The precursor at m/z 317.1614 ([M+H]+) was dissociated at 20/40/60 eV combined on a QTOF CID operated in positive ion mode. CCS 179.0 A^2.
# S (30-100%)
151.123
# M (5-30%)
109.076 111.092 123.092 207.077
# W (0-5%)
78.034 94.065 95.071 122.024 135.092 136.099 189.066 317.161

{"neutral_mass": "316.1535", "formula": "C16H20N4O3", "smiles": "CCC(NC(=O)c1cccc(C(=O)O)n1)c1c(C)nn(C)c1C"}
